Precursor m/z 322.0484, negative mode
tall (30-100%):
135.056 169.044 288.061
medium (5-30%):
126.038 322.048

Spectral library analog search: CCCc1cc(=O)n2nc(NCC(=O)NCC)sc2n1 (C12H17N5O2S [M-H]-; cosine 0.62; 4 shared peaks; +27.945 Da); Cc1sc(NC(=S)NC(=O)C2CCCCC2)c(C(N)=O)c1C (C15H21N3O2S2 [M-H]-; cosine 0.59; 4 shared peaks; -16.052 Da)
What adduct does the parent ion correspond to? [M-H]-
Formulas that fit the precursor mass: C14H14FN3OS2 (-1.7 ppm), C10H14ClF4NO4 (+2.9 ppm), C6H13ClF3N7OS (+4.3 ppm); 40 CHNOPSFCl formulas within 5 ppm
Which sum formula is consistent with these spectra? C14H14FN3OS2
Report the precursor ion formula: C14H13FN3OS2-
Formula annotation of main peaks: 169.044 C7H9N2OS-, 126.038 C6H8NS-
What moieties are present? amide, aniline nitrogen, benzene ring, thiophene, aryl fluoride
Structural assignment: Cc1sc(NC(=S)Nc2ccc(F)cc2)c(C(N)=O)c1C
Instrument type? Orbitrap ID-X
Collision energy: NCE 20%
